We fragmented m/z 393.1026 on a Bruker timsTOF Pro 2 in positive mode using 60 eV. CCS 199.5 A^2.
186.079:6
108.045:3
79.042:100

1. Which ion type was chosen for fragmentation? [M+H]+
2. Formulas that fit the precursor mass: C13H21F4N2O3PS (+1.7 ppm), C20H16N4O3S (+2.6 ppm), C16H12N10OS (+9.4 ppm); 187 CHNOPSFCl formulas within 10 ppm
3. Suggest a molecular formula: C20H16N4O3S
4. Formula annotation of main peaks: 186.079 C11H10N2O+; 108.045 C6H6NO+; 79.042 C5H5N+
5. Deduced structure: O=S(=O)(Nc1ccc(Oc2ccncc2)cc1)c1cnn(-c2ccccc2)c1
